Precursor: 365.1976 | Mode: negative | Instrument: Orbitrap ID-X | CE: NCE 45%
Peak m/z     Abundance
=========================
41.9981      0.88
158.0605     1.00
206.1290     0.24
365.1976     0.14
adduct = [M-H]-
formula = C21H26N4O2
fragments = 206.1290 C11H16N3O-; 158.0605 C10H8NO-; 41.9981 CNO-
groups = amide; lactam; benzene ring; pyrazole
smiles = c1cccc2c1C(CCNC(=O)c1cn(C)nc1C1CCCCC1)C(=O)N2
